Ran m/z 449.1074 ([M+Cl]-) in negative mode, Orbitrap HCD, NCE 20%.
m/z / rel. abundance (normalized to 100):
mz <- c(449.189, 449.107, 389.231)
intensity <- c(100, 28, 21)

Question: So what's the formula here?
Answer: C17H20F6N2O3
Question: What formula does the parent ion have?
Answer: C17H20ClF6N2O3-
